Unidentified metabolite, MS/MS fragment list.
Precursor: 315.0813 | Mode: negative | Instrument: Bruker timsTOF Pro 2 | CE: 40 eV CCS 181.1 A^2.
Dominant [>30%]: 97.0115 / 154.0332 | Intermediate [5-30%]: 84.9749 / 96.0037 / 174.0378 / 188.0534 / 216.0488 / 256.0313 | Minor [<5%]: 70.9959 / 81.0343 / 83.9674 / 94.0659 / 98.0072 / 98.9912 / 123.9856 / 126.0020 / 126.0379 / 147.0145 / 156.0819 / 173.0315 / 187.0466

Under [M-H]-, neutral M equals 315.0813 + 1.0073 = 316.0886 Da.
At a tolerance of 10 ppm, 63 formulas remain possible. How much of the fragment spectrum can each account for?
C16H16N2O3S +1.3 ppm, 100%
C11H17ClN6OS +4.0 ppm, 100%
C10H17N6O2PS +4.6 ppm, 100%
C9H19ClFN4O3P +5.8 ppm, 100%
Tie-break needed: C16H16N2O3S = C11H17ClN6OS on fragment coverage. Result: C16H16N2O3S (+1.3 ppm, RDBE 10).
Explaining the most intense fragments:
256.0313 C13H8N2O2S-, loss of C3H7O
216.0488 C12H10NOS-, loss of C4H5NO2
174.0378 C10H8NS-, loss of C6H7NO3
Fragment-to-structure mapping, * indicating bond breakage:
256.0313 *C(=O)CN(*)C(=O)c1csc(-c2ccccc2C)n1
174.0378 *c1csc(-c2ccccc2C)n1
Taken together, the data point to 2-{N-cyclopropyl-1-[2-(2-methylphenyl)-1,3-thiazol-4-yl]formamido}acetic acid (C16H16N2O3S; Cc1ccccc1-c1nc(C(=O)N(CC(=O)O)C2CC2)cs1).
